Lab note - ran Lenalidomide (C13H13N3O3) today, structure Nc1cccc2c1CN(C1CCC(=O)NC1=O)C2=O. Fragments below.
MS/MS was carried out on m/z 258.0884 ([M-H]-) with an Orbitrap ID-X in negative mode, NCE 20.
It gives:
258.0872  1.00
213.0662  0.23
241.0607  0.17
187.0509  0.05
